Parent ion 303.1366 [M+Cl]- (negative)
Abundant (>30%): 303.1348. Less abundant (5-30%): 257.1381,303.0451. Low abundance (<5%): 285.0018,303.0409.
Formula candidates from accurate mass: C15H24O4 (-1.0 ppm), C10H25ClN4O2 (+2.2 ppm), C9H25N4O3P (+2.9 ppm); 7 CHNOPSFCl formulas within 5 ppm. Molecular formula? C15H24O4. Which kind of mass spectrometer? Orbitrap ID-X. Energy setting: stepped or merged NCE 20/30/60.
